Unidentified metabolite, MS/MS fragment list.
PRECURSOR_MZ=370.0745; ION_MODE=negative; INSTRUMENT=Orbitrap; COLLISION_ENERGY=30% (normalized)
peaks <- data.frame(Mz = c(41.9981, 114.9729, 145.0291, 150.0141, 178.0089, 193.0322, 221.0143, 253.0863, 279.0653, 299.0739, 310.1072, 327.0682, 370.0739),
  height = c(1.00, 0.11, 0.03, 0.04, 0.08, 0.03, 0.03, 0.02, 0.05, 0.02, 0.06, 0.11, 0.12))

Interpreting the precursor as [M-H]- gives M = 370.0745 + 1.0073, i.e. 371.0818 Da.
The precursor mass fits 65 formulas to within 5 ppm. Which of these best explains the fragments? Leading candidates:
C13H18N5O4PS +0.2 ppm, 99%
C17H19F2NO2S2 -2.0 ppm, 100%
C8H21F3N5O2PS2 -2.3 ppm, 100%
C19H17NO5S -2.6 ppm, 100%
Coverage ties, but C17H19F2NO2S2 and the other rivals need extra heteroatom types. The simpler C19H17NO5S is right (-2.6 ppm; RDBE 12).
My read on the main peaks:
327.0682 C18H15O4S-, loss of isocyanic acid (CHNO)
310.1072 C18H16NO4-, loss of COS
279.0653 C17H11O4-, loss of C2H5NOS
178.0089 C9H6O2S-, loss of C10H10NO3
150.0141 C8H6OS-, loss of C11H10NO4
114.9729 C3HNO2S-, loss of C16H15O3
41.9981 CNO-, loss of C18H16O4S; cyanate
Substructures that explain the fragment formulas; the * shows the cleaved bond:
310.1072 *NC(=O)C(*)Cc1ccc(OCC(=O)c2cccc(OC)c2)cc1
114.9729 *C1SC(=O)NC1=O
Compound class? Carbonyl compounds
Everything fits COc1cccc(C(=O)COc2ccc(CC3SC(=O)NC3=O)cc2)c1, a C19H17NO5S molecule.
